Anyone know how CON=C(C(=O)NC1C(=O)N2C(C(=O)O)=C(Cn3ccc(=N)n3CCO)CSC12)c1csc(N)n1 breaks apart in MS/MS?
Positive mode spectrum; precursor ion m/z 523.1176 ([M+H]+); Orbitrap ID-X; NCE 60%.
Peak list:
strong (>30%): 112.0213 125.0040 128.0816
medium (5-30%): 80.0491 84.0553 85.0103 97.0104 126.0118 139.0323 140.0163 140.9990 167.0274
